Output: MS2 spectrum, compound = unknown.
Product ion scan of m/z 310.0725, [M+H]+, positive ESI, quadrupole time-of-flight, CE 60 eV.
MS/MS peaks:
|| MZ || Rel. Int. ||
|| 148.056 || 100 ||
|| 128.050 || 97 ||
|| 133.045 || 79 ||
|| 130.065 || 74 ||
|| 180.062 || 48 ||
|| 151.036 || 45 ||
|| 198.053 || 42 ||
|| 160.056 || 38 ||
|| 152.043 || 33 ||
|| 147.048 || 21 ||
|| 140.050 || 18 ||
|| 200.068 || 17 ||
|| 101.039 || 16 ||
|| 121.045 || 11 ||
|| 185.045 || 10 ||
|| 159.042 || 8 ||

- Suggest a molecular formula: C12H14F3NO3S
- SMILES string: CS(=O)(=O)N1CCOC(c2ccccc2C(F)(F)F)C1
- Library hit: 4-methanesulfonyl-2-[2-(trifluoromethyl)phenyl]morpholine
